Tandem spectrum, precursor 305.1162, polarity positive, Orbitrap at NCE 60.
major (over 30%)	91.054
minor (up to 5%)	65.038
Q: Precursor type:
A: [M+H]+
Q: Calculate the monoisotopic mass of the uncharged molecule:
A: 304.1091
Q: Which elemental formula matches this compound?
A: C15H17ClN4O
Q: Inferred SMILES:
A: n1cc(N2CCN(Cc3ccccc3)CC2)c(Cl)c(=O)[nH]1
Q: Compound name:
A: 5-(4-benzyl-1-piperazinyl)-4-chloro-3(2H)-pyridazinone
